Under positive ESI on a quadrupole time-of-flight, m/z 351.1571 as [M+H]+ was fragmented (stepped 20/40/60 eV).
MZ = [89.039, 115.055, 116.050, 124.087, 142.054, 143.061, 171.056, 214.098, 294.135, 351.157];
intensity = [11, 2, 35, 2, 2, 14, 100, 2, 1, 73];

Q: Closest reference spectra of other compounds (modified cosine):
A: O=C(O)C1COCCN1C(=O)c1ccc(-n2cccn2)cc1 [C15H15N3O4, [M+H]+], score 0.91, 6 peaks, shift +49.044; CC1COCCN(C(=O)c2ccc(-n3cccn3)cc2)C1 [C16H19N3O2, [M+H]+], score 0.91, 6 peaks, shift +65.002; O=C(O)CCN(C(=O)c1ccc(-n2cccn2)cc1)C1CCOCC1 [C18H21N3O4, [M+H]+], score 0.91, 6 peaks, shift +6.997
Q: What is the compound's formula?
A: C18H18N6O2
Q: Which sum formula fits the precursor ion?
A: C18H19N6O2+
Q: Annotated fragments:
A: 171.056 C10H7N2O+; 143.061 C9H7N2+; 116.050 C8H6N+; 89.039 C7H5+
Q: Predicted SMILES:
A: Cn1cc(N2CCN(C(=O)c3ccc(-c4cn[nH]c4)cc3)CC2=O)cn1
